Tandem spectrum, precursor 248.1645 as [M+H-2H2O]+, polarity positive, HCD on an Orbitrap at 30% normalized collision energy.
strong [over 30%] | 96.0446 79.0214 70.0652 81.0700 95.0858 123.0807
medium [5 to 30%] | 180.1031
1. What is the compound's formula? C15H25NO4
2. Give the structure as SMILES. CC(C(=O)CCCCC(O)C(C)O)C(=O)N1C=CCC1
